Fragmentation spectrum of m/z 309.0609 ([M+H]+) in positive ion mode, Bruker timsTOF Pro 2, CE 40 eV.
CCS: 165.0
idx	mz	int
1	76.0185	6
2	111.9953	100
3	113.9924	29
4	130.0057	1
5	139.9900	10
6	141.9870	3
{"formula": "C15H11ClF2N2O", "smiles": "O=C(c1ccc(Cl)cn1)N1CCCc2c(F)cc(F)cc21"}
